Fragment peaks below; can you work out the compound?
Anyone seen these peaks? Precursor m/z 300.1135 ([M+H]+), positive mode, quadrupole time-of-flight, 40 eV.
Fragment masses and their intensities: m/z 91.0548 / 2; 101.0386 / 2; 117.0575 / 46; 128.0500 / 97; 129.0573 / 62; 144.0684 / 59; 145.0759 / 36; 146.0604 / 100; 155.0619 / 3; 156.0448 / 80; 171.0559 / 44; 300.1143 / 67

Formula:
C19H13N3O
SMILES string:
O=C(Nc1ccc2ncccc2c1)c1cccc2ncccc12
